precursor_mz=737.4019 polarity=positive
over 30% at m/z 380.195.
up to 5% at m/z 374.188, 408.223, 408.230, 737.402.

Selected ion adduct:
[2M+Na]+
Which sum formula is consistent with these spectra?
C20H27N3O3
Assign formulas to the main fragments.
380.195 C20H27N3NaO3+
Instrument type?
Bruker timsTOF Pro 2
Which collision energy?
20 eV
CCS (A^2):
261.9
